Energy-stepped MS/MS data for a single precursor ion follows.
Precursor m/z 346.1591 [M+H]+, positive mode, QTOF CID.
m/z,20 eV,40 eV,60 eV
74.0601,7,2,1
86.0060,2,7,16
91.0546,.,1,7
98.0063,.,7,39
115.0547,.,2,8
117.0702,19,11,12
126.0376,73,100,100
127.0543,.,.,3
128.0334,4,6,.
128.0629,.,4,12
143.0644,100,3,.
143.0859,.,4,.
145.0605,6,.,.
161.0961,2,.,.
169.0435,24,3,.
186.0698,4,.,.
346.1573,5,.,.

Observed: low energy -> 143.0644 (C6H11N2S+) base peak; high energy -> 126.0376 (C6H8NS+) base peak.
- Main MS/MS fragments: 169.0435 C7H9N2OS+; 143.0644 C6H11N2S+; 128.0629 C10H8+; 126.0376 C6H8NS+; 117.0702 C9H9+; 98.0063 C4H4NS+; 86.0060 C3H4NS+
- What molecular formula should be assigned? C18H23N3O2S
- Inferred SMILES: CCC(NC(=O)NC1CCOC(c2ccccc2)C1)c1nccs1
